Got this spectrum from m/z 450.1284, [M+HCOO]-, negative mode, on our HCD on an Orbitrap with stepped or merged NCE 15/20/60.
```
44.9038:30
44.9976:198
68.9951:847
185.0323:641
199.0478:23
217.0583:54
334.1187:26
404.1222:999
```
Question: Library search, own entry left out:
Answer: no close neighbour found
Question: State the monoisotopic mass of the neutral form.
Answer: 405.1300
Question: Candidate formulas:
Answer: C20H18F3N3O3 (+0.4 ppm), C15H22ClF2N7S (-3.0 ppm), C17H25ClFN3O3S (+3.2 ppm), C15H27ClF3N3S2 (+3.7 ppm), C19H23ClF3NO3 (-4.1 ppm); 76 CHNOPSFCl formulas within 5 ppm
Question: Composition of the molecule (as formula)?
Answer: C20H18F3N3O3
Question: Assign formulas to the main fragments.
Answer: 404.1222 C20H17F3N3O3-, 68.9951 CF3-
Question: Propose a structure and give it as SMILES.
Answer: O=C(Cn1c(C(F)(F)F)nc2ccccc21)NCc1ccc2c(c1)OCCCO2
Question: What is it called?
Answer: N-[(3,4-DIHYDRO-2H-1,5-BENZODIOXEPIN-7-YL)METHYL]-2-[2-(TRIFLUOROMETHYL)-1H-1,3-BENZODIAZOL-1-YL]ACETAMIDE
